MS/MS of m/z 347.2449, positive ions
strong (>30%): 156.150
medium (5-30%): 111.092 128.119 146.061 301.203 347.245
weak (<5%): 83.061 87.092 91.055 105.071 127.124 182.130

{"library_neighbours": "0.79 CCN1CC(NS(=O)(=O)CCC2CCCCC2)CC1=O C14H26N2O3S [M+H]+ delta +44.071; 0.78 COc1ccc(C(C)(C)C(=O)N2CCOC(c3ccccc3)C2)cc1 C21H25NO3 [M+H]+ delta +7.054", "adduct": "[M+H]+", "formula": "C19H30N4O2", "fragments": "301.203 C17H25N4O+; 156.150 C8H18N3+; 146.061 C9H8NO+; 128.119 C6H14N3+; 111.092 C6H11N2+", "name": "N-{[2-(ethoxymethyl)phenyl]methyl}-4-(pyrrolidin-3-yl)piperazine-1-carboxamide", "smiles": "CCOCc1ccccc1CNC(=O)N1CCN(C2CCNC2)CC1", "instrument": "Bruker timsTOF Pro 2", "collision_energy": "20/40/60 eV combined", "ccs": "172.1"}
